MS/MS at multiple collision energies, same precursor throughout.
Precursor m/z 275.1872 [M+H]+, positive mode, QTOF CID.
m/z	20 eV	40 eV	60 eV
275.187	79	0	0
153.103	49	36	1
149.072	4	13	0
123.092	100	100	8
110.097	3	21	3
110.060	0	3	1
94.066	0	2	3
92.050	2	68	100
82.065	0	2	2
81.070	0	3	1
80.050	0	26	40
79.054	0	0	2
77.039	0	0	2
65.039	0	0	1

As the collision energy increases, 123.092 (C7H11N2+) gives way to 92.050 (C6H6N+) as the dominant ion.
1. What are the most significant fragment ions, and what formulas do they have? 153.103 C8H13N2O+; 149.072 C8H9N2O+; 123.092 C7H11N2+; 110.097 C7H12N+; 92.050 C6H6N+; 80.050 C5H6N+
2. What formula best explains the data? C15H22N4O
3. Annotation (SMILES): CN(Cc1ccccn1)C(=O)NC1CC12CCNCC2
4. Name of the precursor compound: 3-{6-azaspiro[2.5]octan-1-yl}-1-methyl-1-[(pyridin-2-yl)methyl]urea
